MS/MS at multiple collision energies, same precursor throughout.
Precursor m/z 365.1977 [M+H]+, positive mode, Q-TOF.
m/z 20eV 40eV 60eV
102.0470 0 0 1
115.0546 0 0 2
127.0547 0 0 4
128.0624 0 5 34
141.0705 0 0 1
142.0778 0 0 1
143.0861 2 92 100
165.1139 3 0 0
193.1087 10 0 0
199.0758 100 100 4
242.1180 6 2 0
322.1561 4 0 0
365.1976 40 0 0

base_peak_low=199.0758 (C13H11O2+); base_peak_high=143.0861 (C11H11+)
FORMULA: C21H24N4O2
SMILES: CCc1ccc(-c2ccc(C(=O)N3CCN(c4cnn(C)c4)CC3)o2)cc1
